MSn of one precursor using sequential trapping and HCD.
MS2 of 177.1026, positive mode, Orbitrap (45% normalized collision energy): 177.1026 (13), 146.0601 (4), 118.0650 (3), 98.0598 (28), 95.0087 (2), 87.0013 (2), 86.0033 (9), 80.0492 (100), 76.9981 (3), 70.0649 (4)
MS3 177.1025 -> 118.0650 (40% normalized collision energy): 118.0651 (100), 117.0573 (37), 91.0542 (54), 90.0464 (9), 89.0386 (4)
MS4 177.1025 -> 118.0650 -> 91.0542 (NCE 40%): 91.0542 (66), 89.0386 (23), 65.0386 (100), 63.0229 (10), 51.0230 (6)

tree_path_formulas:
C10H13N2O+ -(C2H5NO)-> C8H8N+ -(CHN)-> C7H7+
Precursor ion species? [M+H]+. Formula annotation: C10H12N2O. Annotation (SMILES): CN1C(=O)CCC1c1cccnc1. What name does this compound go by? cotinine.
